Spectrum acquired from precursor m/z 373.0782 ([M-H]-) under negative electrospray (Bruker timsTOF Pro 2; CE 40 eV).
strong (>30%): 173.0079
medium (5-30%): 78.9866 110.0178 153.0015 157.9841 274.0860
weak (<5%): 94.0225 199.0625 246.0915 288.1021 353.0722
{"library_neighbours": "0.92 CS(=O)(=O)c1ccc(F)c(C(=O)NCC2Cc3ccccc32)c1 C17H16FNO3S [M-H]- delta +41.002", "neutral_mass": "374.0849", "candidate_formulas": "C16H23Cl2F3S (+1.4 ppm), C17H15FN4O3S (+1.6 ppm), C12H24ClN2O5PS (+6.1 ppm), C14H11FN8O4 (-8.7 ppm); 153 CHNOPSFCl formulas within 10 ppm", "formula": "C17H15FN4O3S", "fragments": "173.0079 C7H6FO2S-; 153.0015 C7H5O2S-; 78.9866 CH3O2S-", "groups": "amide; sulfone; benzene ring; aryl fluoride", "name": "2-fluoro-5-methanesulfonyl-N-[3-(4-methyl-4H-1,2,4-triazol-3-yl)phenyl]benzamide", "smiles": "Cn1cnnc1-c1cccc(NC(=O)c2cc(S(C)(=O)=O)ccc2F)c1"}
